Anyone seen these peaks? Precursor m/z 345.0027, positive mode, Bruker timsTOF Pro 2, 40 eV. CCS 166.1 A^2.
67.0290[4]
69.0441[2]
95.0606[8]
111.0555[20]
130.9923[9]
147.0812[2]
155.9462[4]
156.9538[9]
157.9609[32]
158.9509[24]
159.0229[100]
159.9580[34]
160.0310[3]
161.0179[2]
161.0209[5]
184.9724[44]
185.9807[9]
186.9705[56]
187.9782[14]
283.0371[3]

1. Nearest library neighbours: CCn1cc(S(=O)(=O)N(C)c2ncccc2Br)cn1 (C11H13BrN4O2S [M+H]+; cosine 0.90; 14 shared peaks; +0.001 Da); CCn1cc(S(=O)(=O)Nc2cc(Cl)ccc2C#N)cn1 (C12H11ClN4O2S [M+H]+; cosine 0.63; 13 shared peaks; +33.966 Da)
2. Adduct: [M+H]+
3. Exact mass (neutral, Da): 343.9943
4. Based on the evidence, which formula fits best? C11H13BrN4O2S
5. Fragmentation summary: 184.9724 C6H6BrN2+, 159.0229 C5H7N2O2S+, 157.9609 C5H5BrN+, 156.9538 C5H4BrN+, 130.9923 C3H3N2O2S+, 95.0606 C5H7N2+, 67.0290 C3H3N2+
6. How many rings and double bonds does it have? 7
7. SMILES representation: CCn1cc(S(=O)(=O)N(C)c2cc(Br)ccn2)cn1
